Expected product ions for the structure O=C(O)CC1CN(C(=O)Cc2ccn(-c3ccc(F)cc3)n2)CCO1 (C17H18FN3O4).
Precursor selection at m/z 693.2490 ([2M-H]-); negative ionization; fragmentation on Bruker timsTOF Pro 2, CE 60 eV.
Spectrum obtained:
LOW (up to 5%) at m/z 100.077 [C5H10NO-].
MID (5 to 30%) at m/z 201.047 [C11H6FN2O-], 219.058.
HIGH (over 30%) at m/z 144.066 [C6H10NO3-], 175.068 [C10H8FN2-].
Collision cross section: 248.8
